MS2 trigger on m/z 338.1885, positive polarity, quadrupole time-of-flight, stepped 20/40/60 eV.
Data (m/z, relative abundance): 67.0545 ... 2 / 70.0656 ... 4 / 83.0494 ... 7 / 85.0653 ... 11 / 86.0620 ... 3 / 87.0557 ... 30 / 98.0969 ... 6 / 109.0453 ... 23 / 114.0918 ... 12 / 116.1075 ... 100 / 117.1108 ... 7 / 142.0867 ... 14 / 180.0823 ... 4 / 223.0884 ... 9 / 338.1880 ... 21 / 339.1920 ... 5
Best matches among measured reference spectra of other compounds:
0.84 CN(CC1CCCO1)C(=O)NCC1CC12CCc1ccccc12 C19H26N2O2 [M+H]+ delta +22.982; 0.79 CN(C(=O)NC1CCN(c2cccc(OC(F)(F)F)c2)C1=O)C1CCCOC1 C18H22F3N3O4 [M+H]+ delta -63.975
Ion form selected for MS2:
[M+H]+
Formulas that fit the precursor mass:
C17H24FN3O3 (+3.1 ppm), C17H27N3O2S (-3.5 ppm), C12H27N5O4S (+8.4 ppm); 31 CHNOPSFCl formulas within 10 ppm
Determine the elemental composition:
C17H24FN3O3
Any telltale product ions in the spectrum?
109.0453 = fluorobenzyl
What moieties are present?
amide, urea, benzene ring, aryl fluoride
Propose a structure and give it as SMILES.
CN(CC1CCCO1)C(=O)NCCNC(=O)Cc1ccc(F)cc1
